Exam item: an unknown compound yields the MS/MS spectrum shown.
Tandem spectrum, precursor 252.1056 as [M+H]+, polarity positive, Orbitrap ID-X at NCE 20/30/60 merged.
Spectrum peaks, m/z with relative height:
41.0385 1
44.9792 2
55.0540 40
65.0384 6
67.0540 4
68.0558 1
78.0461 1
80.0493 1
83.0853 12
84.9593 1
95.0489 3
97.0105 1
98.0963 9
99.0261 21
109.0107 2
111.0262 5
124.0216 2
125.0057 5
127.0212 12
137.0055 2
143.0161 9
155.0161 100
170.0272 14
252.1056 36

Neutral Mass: 251.0980
Formula: C13H17NO2S
Rdbe: 6
Smiles: O=C(O)c1cc2c(s1)CN(C1CCCCC1)C2
